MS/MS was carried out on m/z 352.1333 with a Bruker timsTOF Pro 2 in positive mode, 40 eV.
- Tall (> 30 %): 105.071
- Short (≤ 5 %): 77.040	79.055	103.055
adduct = [M+H]+
formula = C16H21N3O4S
smiles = Cc1cccc(CS(=O)(=O)N2CC(C)OC(c3nc(C)no3)C2)c1
